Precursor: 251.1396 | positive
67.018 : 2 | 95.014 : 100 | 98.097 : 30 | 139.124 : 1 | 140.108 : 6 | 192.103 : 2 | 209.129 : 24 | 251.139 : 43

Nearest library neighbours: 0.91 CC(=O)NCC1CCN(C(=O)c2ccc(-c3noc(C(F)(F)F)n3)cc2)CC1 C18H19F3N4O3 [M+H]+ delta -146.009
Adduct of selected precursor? [M+H]+
Q: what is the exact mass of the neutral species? 250.1317
Formula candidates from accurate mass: C10H19FN2O4 (-2.2 ppm), C13H18N2O3 (+2.3 ppm), C11H20F2N2S (+3.2 ppm), C8H19ClN6O (+5.7 ppm), C11H15FN6 (-7.6 ppm); 10 CHNOPSFCl formulas within 10 ppm
Molecular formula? C13H18N2O3
Identify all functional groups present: amide; piperidine; furan
Structure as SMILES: CC(=O)N1CCC(CNC(=O)c2ccoc2)CC1
Which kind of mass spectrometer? Bruker timsTOF Pro 2
Which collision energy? 20/40/60 eV combined
Collision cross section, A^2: 153.8
